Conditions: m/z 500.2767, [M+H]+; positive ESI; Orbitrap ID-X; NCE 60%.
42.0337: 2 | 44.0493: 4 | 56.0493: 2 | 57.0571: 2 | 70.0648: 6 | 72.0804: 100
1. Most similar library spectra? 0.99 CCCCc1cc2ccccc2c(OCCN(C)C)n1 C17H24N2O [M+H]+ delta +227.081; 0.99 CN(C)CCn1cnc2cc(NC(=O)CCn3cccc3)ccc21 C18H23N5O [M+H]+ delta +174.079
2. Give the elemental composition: C28H33N7O2
3. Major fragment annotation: 72.0804 C4H10N+; 70.0648 C4H8N+; 44.0493 C2H6N+
4. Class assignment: Organoheterocyclic compounds > Indoles and derivatives > N-alkylindoles
5. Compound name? osimertinib
6. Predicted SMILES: C=CC(=O)Nc1cc(Nc2nccc(-c3cn(C)c4ccccc34)n2)c(OC)cc1N(C)CCN(C)C
